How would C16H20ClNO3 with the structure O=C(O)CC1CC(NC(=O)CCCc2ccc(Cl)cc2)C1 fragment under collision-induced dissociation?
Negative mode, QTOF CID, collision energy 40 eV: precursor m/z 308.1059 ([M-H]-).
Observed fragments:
84.046 / 54 "C4H6NO-",
110.060 / 3 "C6H8NO-",
111.044 / 3 "C6H7O2-",
125.015 / 7 "C7H6Cl-",
126.092 / 15 "C7H12NO-",
128.071 / 100 "C6H10NO2-",
196.053 / 16 "C10H11ClNO-",
308.100 / 3
Ion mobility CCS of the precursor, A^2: 174.2
